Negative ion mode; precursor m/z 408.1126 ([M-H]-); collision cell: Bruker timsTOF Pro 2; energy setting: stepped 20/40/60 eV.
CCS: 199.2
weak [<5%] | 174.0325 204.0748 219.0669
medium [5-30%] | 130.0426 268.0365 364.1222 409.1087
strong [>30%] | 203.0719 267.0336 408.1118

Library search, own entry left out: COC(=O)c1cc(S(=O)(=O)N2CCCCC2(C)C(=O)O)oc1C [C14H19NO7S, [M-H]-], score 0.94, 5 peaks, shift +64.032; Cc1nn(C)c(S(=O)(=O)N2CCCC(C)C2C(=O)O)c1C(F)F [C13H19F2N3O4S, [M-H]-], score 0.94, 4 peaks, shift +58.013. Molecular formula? C19H23NO7S. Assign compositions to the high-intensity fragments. 267.0336 C12H11O5S-, 203.0719 C12H11O3-, 130.0426 C9H6O-. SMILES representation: CCOC(=O)c1oc2ccc(S(=O)(=O)N3CCCCCC3C(=O)O)cc2c1C. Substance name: 1-{[2-(ethoxycarbonyl)-3-methyl-1-benzofuran-5-yl]sulfonyl}azepane-2-carboxylic acid.
